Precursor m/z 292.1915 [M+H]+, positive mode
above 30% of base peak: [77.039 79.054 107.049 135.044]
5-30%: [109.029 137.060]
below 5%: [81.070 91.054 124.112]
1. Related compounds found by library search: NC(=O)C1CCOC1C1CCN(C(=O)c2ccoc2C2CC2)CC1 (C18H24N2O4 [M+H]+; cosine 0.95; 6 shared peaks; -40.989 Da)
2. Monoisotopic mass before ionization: 291.1834
3. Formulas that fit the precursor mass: C10H25N7OS (+0.3 ppm), C17H25NO3 (+2.7 ppm), C10H22FN7O2 (+8.0 ppm); 10 CHNOPSFCl formulas within 10 ppm
4. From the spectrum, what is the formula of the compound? C17H25NO3
5. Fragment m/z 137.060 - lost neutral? C9H17NO
6. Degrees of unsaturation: 6
7. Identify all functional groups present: amide, methoxy, furan
8. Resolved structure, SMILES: C1CCCC(CCOC)CN1C(=O)c1ccoc1C1CC1
9. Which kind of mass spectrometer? Bruker timsTOF Pro 2
10. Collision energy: 40 eV
11. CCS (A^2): 167.4
